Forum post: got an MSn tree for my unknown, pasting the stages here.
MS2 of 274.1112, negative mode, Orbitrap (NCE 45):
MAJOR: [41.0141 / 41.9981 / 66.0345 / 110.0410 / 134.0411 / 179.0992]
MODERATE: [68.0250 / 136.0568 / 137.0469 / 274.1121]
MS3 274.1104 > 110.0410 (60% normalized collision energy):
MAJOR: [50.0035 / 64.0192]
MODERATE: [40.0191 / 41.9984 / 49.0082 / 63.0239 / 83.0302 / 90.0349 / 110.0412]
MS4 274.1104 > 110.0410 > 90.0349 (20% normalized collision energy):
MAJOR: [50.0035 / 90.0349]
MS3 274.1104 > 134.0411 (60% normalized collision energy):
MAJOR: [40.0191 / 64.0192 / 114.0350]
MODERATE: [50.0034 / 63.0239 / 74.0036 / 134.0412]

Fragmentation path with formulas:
C13H13FN5O- -(C7H8N4O)-> C6H5FN- -(FH)-> C6H4N-
C13H13FN5O- -(C5H8N4O)-> C8H5FN-
1. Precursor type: [M-H]-
2. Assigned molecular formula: C13H14FN5O
3. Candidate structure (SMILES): O=C(c1cn[nH]n1)N1CCN(c2ccc(F)cc2)CC1
